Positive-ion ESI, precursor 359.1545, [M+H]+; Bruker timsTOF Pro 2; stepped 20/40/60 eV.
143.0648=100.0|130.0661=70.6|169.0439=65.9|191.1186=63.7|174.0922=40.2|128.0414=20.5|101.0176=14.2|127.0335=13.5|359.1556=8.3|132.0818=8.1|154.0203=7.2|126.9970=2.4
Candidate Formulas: C18H22N4O2S (+2.4 ppm), C11H25ClFN6O2P (+6.4 ppm), C10H20F6N4O3 (+9.1 ppm); 77 CHNOPSFCl formulas within 10 ppm
Formula: C18H22N4O2S
Name: 1-[1-hydroxy-3-(1H-indol-3-yl)propan-2-yl]-3-[5-(propan-2-yl)-1,3-thiazol-2-yl]urea
Smiles: CC(C)c1cnc(NC(=O)NC(CO)Cc2c[nH]c3ccccc23)s1
